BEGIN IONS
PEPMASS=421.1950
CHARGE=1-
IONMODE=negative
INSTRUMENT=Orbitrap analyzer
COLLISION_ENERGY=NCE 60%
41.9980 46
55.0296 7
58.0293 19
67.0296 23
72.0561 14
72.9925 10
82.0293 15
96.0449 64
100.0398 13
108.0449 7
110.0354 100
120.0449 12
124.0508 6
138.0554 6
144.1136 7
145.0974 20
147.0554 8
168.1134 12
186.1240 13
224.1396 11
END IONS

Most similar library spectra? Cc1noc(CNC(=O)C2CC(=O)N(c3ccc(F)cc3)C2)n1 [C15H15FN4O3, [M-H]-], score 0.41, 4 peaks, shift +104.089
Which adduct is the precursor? [M-H]-
Monoisotopic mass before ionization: 422.2026
Neutral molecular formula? C17H26N8O5
Annotated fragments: 110.0354 C4H4N3O-, 96.0449 C5H6NO-, 67.0296 C3H3N2-, 58.0293 C2H4NO-, 41.9980 CNO-
Identify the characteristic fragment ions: 41.9980 = cyanate
Identify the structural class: Organic acids and derivatives > Carboxylic acids and derivatives
Natural-product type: Carbohydrates > Nucleosides > Pyrimidine nucleos(t)ides
Detected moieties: carboxylic acid, amide, primary amine, guanidine, pyrimidine
Structure, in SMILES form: CN(CCC(N)CC(=O)NC1C=CC(n2ccc(N)nc2=O)OC1C(=O)O)C(=N)N
Q: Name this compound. Blasticidin S
Commonly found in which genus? Streptomyces
